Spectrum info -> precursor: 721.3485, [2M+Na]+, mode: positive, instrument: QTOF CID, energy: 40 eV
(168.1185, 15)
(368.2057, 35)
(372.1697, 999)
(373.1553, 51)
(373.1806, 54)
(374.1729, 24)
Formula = C18H24FN3O3
Fragments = 372.1697 C18H24FN3NaO3+
Smiles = CC(C)(CNC(=O)NCCCN1C(=O)CCC1=O)c1ccccc1F
